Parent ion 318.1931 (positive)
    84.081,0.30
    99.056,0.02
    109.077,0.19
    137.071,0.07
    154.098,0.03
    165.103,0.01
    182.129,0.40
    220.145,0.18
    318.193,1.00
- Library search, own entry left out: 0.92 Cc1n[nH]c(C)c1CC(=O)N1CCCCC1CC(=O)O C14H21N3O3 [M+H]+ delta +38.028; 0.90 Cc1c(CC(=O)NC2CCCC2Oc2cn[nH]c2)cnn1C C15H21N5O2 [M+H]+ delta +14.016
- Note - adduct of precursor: [M+H]+
- Formulas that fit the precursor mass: C11H26F3N5S (-0.9 ppm), C13H24FN5O3 (-1.6 ppm), C16H23N5O2 (+2.0 ppm), C10H25F2N5O4 (-5.2 ppm), C11H21F2N9 (-9.4 ppm); 15 CHNOPSFCl formulas within 10 ppm
- What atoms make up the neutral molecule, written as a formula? C16H23N5O2
- The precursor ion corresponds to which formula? C16H24N5O2+
- Loss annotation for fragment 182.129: C7H8N2O
- What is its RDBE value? 8
- Please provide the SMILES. c1c(OC2CCCC2NC(=O)Cc2c(C)n[nH]c2C)cnn1C
- Instrument: Bruker timsTOF Pro 2
- CE: 20 eV
- Collision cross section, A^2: 171.4
